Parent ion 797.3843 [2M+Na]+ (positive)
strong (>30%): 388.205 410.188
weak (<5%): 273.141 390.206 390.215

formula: C21H29N3O2S
instrument: Bruker timsTOF Pro 2
collision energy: 20/40/60 eV combined
ccs: 268.9
